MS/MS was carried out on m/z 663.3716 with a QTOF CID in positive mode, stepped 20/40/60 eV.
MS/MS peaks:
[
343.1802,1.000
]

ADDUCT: [2M+Na]+
FORMULA: C18H25FN2O2
PRECURSOR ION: C36H50F2N4NaO4+
